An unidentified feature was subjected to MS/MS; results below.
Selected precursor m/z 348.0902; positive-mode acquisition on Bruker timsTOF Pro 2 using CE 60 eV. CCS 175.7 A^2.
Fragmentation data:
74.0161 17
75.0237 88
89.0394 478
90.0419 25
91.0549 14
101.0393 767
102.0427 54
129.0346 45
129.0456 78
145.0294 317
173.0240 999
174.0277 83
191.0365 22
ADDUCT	[M+H]+
FORMULA	C17H17NO5S
SMILES	O=C(c1cc2ccccc2oc1=O)N(C1CC1)C1CCS(=O)(=O)C1
NAME	N-cyclopropyl-N-(1,1-dioxo-1lambda6-thiolan-3-yl)-2-oxo-2H-chromene-3-carboxamide
